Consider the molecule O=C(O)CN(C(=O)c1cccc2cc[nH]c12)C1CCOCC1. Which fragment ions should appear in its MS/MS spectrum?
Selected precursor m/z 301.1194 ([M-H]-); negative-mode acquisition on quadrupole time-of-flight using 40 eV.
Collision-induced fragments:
- 257.130:12
- 239.120:4
- 173.072:74
- 172.064:7
- 160.041:22
- 144.045:4
- 116.051:100
- 115.043:6
CCS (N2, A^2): 170.2
